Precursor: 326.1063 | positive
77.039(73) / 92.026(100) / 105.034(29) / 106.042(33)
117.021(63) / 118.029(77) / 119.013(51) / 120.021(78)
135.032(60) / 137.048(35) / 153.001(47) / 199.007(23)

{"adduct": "[M+H]+", "formula": "C15H19NO5S", "fragments": "120.021 C7H4O2+; 118.029 C7H4NO+; 92.026 C6H4O+", "diagnostic_ions": "105.034 = benzoyl, 77.039 = phenyl", "rdbe": "7", "smiles": "CC(CC(=O)Nc1cc(C(=O)O)cc(S(C)(=O)=O)c1)C1CC1", "instrument": "Bruker timsTOF Pro 2", "collision_energy": "60 eV", "ccs": "182.1"}
